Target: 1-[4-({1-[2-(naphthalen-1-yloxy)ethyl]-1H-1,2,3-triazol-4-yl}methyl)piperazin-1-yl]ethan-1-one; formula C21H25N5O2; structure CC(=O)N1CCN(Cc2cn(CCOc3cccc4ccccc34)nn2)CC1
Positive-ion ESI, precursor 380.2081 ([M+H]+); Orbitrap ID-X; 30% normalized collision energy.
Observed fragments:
strong [above 30% of base peak]: [82.0651 [C5H8N+],224.1074,171.0807 [C12H11O+],129.1023 [C6H13N2O+],181.0650,141.1024 [C7H13N2O+],194.0966,100.0757 [C5H10NO+],86.0601 [C4H8NO+]]
medium [5-30%]: [87.0917 [C4H11N2+],338.1978 [C19H24N5O+],83.0604 [C4H7N2+]]
